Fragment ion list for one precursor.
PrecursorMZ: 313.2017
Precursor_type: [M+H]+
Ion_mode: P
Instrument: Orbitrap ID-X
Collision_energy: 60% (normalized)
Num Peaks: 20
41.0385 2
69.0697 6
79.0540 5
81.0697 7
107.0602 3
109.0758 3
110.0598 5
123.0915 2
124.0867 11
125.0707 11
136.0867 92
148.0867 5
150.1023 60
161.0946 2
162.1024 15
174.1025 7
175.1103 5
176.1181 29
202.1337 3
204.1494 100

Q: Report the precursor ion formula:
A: C18H25N4O+
Q: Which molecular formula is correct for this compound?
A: C18H24N4O
Q: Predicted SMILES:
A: Cc1cc(C)nc(N2CCC(COc3ncccc3C)CC2)n1
